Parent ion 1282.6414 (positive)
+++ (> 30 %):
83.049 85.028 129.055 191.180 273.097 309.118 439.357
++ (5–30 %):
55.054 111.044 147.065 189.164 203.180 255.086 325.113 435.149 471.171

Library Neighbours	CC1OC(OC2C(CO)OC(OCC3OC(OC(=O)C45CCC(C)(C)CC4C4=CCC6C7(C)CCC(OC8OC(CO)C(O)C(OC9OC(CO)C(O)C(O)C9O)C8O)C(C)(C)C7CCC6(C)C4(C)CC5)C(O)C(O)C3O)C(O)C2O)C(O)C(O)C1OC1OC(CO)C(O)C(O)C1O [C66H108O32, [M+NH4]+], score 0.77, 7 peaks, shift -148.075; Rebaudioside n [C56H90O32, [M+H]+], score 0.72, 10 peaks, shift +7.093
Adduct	[M+NH4]+
Formula	C60H96O28
Precursor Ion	C60H100NO28+
Fragments	309.118 C12H21O9+; 273.097 C12H17O7+; 85.028 C4H5O2+
Class	Terpene glycosides
Smiles	CC12CCC3(C(=O)OC4OC(COC5OC(CO)C(OC6OC(C)C(O)C(O)C6O)C(O)C5O)C(O)C(O)C4O)CCC(C)(C)CC3C1=CCC1C3(C)CCC(OC4OC(C(=O)O)C(O)C(OC5OC(CO)C(O)C(O)C5O)C4O)C(C)(C)C3CCC12C
Instrument	Orbitrap ID-X, MSn scans merged into one pseudo-MS2
Collision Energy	stepped or merged NCE 15/20/40/60
